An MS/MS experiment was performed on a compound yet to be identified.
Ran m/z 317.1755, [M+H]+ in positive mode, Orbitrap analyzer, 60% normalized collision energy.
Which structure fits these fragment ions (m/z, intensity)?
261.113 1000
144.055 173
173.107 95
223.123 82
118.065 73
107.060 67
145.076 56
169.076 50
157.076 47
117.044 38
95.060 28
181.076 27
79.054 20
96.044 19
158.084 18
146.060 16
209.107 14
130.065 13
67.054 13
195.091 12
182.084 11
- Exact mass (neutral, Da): 316.1688
- Write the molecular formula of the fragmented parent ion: C20H21N4+
- What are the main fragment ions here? 261.113 C16H13N4+
- m/z 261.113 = C16H13N4+
- What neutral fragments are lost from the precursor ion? C4H8 (butene) to 261.113
- Give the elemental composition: C20H20N4
- how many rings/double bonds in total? 13
- Present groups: benzene ring; imidazole
- Output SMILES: CCCCn1c(-c2cccc(C)c2)nc2nc3ccccc3nc21
